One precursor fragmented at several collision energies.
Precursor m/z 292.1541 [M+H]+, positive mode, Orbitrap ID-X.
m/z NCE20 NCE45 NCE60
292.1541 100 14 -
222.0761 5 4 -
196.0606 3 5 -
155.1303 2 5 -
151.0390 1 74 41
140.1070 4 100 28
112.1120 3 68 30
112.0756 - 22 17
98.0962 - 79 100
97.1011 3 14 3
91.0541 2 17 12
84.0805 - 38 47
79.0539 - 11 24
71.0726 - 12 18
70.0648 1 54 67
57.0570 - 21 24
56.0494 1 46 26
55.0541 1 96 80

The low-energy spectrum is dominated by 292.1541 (C16H22NO4+), the high-energy spectrum by 98.0962 (C6H12N+).
FRAGMENTS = 151.0390 C8H7O3+, 140.1070 C8H14NO+, 112.1120 C7H14N+, 112.0756 C6H10NO+, 98.0962 C6H12N+, 97.1011 C7H13+, 91.0541 C7H7+, 84.0805 C5H10N+
FORMULA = C16H21NO4
SMILES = CC1CCCC(C)N1C(=O)COc1ccc(C(=O)O)cc1
